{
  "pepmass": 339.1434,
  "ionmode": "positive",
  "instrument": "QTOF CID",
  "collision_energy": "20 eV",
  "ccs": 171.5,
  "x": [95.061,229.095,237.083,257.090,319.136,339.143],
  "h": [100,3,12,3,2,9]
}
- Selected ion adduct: [M+H]+
- State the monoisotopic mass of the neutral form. 338.1354
- So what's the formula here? C16H17F3N4O
- Best-matching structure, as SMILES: Cn1cc(CN2CCNC(=O)C2c2ccccc2C(F)(F)F)cn1
